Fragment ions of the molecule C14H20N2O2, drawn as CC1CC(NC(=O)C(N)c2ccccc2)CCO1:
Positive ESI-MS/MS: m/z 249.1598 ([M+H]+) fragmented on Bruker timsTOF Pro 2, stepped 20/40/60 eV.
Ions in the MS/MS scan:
204.1389 100 C13H18NO+
106.0658 86 C7H8N+
97.0656 85 C6H9O+
91.0550 56 C7H7+
146.0969 38 C10H12N+
79.0550 30 C6H7+
232.1337 15 C14H18NO2+
188.1077 9 C12H14NO+
249.1607 9 C14H21N2O2+
77.0393 9 C6H5+
114.0919 7 C6H12NO+
160.1126 6 C11H14N+
81.0707 5 C6H9+
136.0764 5 C8H10NO+
134.0610 3 C8H8NO+
70.0659 2 C4H8N+
117.0703 2
